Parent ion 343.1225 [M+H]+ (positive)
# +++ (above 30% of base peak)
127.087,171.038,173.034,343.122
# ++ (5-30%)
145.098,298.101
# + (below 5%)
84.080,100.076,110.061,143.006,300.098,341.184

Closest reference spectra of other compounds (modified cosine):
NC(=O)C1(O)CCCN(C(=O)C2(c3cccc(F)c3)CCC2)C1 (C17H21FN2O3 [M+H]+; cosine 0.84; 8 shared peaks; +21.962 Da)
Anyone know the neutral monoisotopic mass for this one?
342.1146
What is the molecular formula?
C16H20ClFN2O3
What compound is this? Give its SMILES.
C(C)(C)(C(=O)N1CCCC(O)(C(N)=O)C1)c1ccc(Cl)cc1F
What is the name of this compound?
1-[2-(4-chloro-2-fluorophenyl)-2-methylpropanoyl]-3-hydroxypiperidine-3-carboxamide
MS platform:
Bruker timsTOF Pro 2
Collision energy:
20 eV
Collision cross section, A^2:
173.9
